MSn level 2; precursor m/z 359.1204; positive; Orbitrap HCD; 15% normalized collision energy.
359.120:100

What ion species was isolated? [M+H]+. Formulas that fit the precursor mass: C10H19FN4O9 (-1.3 ppm), C22H18N2OS (-2.4 ppm), C16H17F3N2O4 (-2.6 ppm), C13H17F2N6O2P (+3.5 ppm); 50 CHNOPSFCl formulas within 5 ppm. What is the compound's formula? C22H18N2OS. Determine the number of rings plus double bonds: 15.
